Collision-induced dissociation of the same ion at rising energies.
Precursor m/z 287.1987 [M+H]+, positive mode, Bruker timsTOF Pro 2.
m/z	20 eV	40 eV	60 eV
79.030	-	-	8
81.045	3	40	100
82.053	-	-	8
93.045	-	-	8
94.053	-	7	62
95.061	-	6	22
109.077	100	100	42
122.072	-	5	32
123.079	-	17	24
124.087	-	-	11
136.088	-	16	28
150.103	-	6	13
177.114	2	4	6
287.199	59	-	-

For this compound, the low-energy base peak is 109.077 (C6H9N2+) and the high-energy base peak is 81.045 (C4H5N2+).
{"fragments": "150.103 C8H12N3+, 136.088 C7H10N3+, 124.087 C6H10N3+, 123.079 C6H9N3+, 122.072 C6H8N3+, 109.077 C6H9N2+, 95.061 C5H7N2+, 94.053 C5H6N2+", "formula": "C15H22N6", "smiles": "N1(Cc2cnn(CC)c2)CCN(c2ccnc(C)n2)CC1", "name": "4-{4-[(1-ethyl-1H-pyrazol-4-yl)methyl]piperazin-1-yl}-2-methylpyrimidine"}
